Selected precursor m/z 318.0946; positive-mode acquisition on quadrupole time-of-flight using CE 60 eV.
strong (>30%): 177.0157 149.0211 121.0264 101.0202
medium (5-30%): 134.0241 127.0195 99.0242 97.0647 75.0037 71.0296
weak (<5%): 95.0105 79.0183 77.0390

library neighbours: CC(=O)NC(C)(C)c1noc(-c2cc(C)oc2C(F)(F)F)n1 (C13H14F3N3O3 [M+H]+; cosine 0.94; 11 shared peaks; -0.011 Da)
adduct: [M+H-NH3]+
neutral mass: 334.1140
formula: C14H17F3N2O4
smiles: Cc1cc(C(=O)NCC2(C(N)=O)CCOCC2)c(C(F)(F)F)o1
name: 4-({[5-methyl-2-(trifluoromethyl)furan-3-yl]formamido}methyl)oxane-4-carboxamide
